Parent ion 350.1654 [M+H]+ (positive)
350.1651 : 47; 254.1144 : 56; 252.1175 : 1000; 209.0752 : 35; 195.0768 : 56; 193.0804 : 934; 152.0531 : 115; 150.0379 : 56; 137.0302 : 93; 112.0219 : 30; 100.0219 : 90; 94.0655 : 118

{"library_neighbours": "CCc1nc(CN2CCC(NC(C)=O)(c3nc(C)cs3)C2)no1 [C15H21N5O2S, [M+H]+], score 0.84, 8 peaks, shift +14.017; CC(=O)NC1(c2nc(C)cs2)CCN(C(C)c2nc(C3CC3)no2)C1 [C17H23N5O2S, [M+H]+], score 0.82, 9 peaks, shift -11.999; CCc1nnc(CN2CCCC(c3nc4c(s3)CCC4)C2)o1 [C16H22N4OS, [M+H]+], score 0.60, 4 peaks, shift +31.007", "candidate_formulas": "C16H20F5N3 (+1.1 ppm), C13H21F6N3O (-2.2 ppm), C16H23N5O2S (+2.5 ppm), C16H20FN5O3 (+8.9 ppm), C15H22F3N3O3 (-9.2 ppm); 52 CHNOPSFCl formulas within 10 ppm", "formula": "C16H23N5O2S", "fragments": "252.1175 C12H18N3OS+; 193.0804 C10H13N2S+; 152.0531 C8H10NS+; 137.0302 C7H7NS+; 94.0655 C6H8N+", "rdbe": "8", "smiles": "CCc1noc(C(C)N2CCC(NC(C)=O)(c3nc(C)cs3)C2)n1", "name": "N-{1-[1-(3-ethyl-1,2,4-oxadiazol-5-yl)ethyl]-3-(4-methyl-1,3-thiazol-2-yl)pyrrolidin-3-yl}acetamide", "instrument": "Bruker timsTOF Pro 2", "collision_energy": "20/40/60 eV combined", "ccs": "182.8"}
